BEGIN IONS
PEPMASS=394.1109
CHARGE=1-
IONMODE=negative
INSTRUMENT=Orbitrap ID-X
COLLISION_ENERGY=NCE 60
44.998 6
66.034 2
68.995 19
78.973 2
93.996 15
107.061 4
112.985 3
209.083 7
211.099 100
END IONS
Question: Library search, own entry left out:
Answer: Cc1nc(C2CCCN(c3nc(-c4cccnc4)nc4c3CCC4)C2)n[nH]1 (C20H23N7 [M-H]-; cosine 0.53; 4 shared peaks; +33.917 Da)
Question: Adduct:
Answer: [M+Cl]-
Question: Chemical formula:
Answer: C17H21N5O2S
Question: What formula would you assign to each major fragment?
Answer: 211.099 C12H11N4-; 209.083 C12H9N4-; 93.996 CH4NO2S-
Question: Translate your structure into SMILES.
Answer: CS(=O)(=O)NC1CC(Nc2nc(-c3cccnc3)nc3c2CCC3)C1
